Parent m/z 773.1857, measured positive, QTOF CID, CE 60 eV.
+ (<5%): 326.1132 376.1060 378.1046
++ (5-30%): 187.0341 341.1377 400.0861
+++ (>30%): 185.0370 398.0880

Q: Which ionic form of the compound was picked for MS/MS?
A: [2M+Na]+
Q: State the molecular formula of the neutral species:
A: C18H18ClN3O4
Q: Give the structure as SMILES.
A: COc1ccc(Cc2noc(-c3noc4c3CCCC4)n2)c(Cl)c1OC
Q: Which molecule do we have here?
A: 3-{3-[(2-chloro-3,4-dimethoxyphenyl)methyl]-1,2,4-oxadiazol-5-yl}-4,5,6,7-tetrahydro-1,2-benzoxazole
